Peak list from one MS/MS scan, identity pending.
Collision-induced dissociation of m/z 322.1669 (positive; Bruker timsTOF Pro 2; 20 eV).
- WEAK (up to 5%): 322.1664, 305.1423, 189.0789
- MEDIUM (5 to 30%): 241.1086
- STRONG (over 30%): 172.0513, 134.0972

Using [M+H]+, the arithmetic 322.1669 - 1.0073 gives 321.1596 Da for M.
Formula: C18H19N5O, +2.1 ppm, RDBE 12 (one of 26 candidates at 10 ppm).
My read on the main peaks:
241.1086 C13H13N4O+, loss of C5H7N
172.0513 C9H6N3O+, loss of C9H14N2
134.0972 C9H12N+, loss of C9H8N4O
Identified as n1(C)cccc1C1CCCN1C(=O)c1ccc(-c2ncn[nH]2)cc1 (molecular formula C18H19N5O).
